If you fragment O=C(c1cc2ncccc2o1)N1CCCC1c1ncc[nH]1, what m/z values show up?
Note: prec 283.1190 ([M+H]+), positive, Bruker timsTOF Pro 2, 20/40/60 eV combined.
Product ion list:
- +++ (above 30% of base peak): 121.077, 283.120
- ++ (5-30%): 81.046, 90.034, 106.053, 119.061, 146.024
- + (below 5%): 82.053, 94.066, 214.062, 215.080
Collision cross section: 167.5
